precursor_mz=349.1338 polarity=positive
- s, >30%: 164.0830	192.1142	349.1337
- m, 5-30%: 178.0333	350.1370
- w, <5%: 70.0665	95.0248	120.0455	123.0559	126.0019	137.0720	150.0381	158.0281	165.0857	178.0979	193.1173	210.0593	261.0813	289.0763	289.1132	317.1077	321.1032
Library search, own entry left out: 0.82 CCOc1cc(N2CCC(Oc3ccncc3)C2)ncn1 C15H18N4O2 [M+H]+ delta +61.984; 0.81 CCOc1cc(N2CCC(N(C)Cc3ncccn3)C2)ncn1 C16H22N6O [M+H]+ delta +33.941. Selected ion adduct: [M+H]+. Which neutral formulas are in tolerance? C9H26ClN6O2PS (+0.3 ppm), C16H20N4O3S (+2.6 ppm), C13H24N4O3S2 (-7.1 ppm); 87 CHNOPSFCl formulas within 10 ppm. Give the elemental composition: C16H20N4O3S. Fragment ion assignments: 321.1032 C14H17N4O3S+; 317.1077 C15H17N4O2S+; 210.0593 C10H12NO2S+; 192.1142 C10H14N3O+; 178.0333 C9H8NOS+; 164.0830 C8H10N3O+; 126.0019 C5H4NOS+; 95.0248 C4H3N2O+. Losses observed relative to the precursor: C2H4 (ethylene) to 321.1032; CH4O (methanol) to 317.1077. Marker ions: 70.0665 = pyrrolinium (proline/pyrrolidine immonium). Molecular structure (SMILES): CCOc1cc(N2CCCC2c2nc(C(=O)OC)c(C)s2)ncn1. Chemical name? methyl 2-[1-(6-ethoxypyrimidin-4-yl)pyrrolidin-2-yl]-5-methyl-1,3-thiazole-4-carboxylate. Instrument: Bruker timsTOF Pro 2. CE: stepped 20/40/60 eV. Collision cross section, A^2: 178.3.
